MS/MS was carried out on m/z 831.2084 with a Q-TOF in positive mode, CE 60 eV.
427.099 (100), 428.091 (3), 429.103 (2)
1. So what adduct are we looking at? [2M+Na]+
2. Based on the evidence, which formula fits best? C19H15F3N4O3
3. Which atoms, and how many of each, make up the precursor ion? C38H30F6N8NaO6+
